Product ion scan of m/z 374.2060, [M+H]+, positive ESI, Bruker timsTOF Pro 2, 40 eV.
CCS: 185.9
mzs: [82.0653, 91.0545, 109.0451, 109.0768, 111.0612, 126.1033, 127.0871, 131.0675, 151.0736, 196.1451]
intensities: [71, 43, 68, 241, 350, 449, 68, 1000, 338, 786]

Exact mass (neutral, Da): 373.1977
Precursor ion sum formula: C18H27F3N3O2+
What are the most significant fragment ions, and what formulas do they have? 151.0736 C7H10F3+; 131.0675 C7H9F2+; 127.0871 C6H11N2O+; 126.1033 C6H12N3+; 109.0451 C7H6F+; 91.0545 C7H7+; 82.0653 C5H8N+
Annotation, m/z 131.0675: C7H9F2+
Loss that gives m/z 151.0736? C11H17N3O2
Formula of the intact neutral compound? C18H26F3N3O2
Rings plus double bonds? 6
Structural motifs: amide; piperidine; trifluoromethyl
Report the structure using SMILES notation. CC(C)c1nc(C2CCN(C(=O)C3CCCCC3C(F)(F)F)CC2)no1
